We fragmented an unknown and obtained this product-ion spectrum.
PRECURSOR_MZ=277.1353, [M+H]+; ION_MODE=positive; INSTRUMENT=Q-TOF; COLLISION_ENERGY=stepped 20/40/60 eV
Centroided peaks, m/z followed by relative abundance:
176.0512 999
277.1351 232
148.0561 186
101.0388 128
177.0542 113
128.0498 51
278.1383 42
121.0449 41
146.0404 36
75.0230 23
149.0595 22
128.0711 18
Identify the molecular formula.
C15H17FN2O2
SMILES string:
CCOC1CN(C(=O)c2cn(C)c3ccc(F)cc23)C1
Proposed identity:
3-(3-ethoxyazetidine-1-carbonyl)-5-fluoro-1-methyl-1H-indole
